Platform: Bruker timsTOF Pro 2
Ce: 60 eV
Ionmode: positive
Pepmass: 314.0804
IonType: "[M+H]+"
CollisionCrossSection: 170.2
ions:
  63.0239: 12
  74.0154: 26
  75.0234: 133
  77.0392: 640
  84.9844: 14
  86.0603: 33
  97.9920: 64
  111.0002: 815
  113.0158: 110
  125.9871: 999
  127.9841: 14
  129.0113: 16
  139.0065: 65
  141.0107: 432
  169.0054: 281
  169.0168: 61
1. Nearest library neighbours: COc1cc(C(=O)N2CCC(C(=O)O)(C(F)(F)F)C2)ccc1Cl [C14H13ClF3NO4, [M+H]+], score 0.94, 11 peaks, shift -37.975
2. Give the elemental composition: C14H16ClNO5
3. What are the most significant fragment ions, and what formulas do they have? 169.0054 C8H6ClO2+; 141.0107 C7H6ClO+; 125.9871 C6H3ClO+; 113.0158 C6H6Cl+; 111.0002 C6H4Cl+; 97.9920 C5H3Cl+; 77.0392 C6H5+; 75.0234 C6H3+
4. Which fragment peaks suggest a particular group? 77.0392 = phenyl
5. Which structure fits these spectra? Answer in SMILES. COc1cc(C(=O)N2CCOCC2CC(=O)O)ccc1Cl
6. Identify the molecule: 2-[4-(4-chloro-3-methoxybenzoyl)morpholin-3-yl]acetic acid
